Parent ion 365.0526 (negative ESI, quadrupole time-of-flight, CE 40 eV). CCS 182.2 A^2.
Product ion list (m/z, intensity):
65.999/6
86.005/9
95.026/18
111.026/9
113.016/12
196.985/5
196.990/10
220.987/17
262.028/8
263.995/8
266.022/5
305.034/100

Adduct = [M-H]-
Neutral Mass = 366.0594
Precursor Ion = C14H13ClF3N2O4-
Fragments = 305.034 C14H10ClN2O4-, 266.022 C12H9ClNO4-, 220.987 C10H4ClNO3-, 113.016 C4H2FN2O-, 95.026 C4H3N2O-, 86.005 C3HFNO-, 65.999 C3NO-
Formula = C14H14ClF3N2O4
Rdbe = 7
Groups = amide, benzene ring, trifluoromethyl, aryl chloride
Smiles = O=C(CNC(=O)c1cc(Cl)c2c(c1)OCCCO2)NCC(F)(F)F
